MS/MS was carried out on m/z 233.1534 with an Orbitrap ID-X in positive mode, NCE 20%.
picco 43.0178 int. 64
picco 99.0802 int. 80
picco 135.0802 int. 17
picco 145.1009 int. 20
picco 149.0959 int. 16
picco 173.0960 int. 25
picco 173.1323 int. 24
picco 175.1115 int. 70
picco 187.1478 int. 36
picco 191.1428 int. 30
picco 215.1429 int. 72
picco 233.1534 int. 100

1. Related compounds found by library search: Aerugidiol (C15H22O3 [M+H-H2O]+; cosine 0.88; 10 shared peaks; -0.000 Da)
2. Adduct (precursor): [M+H-H2O]+
3. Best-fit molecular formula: C15H22O3
4. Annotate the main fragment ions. 215.1429 C15H19O+, 175.1115 C12H15O+, 99.0802 C6H11O+
5. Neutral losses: H2O (water) to 215.1429
6. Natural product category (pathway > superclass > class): Terpenoids; Sesquiterpenoids
7. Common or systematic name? Procurcumadiol
8. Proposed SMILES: CC1=CC(=O)C(=C(C)C)CC2(O)C1CCC2(C)O
9. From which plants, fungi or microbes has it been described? Curcuma phaeocaulis, Curcuma longa
